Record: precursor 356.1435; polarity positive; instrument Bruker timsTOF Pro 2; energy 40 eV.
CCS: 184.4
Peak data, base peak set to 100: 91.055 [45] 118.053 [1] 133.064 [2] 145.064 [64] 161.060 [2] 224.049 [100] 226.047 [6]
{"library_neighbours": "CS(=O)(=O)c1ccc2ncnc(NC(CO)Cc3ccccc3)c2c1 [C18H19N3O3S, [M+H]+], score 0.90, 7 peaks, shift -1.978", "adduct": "[M+H]+", "neutral_mass": "355.1354", "candidate_formulas": "C19H21N3O2S (+2.2 ppm), C17H23FNO4P (+3.8 ppm), C16H25N3O2S2 (-7.3 ppm); 71 CHNOPSFCl formulas within 10 ppm", "formula": "C19H21N3O2S", "precursor_ion": "C19H22N3O2S+", "smiles": "CCC(Cc1ccccc1)Nc1ncnc2ccc(S(C)(=O)=O)cc12"}
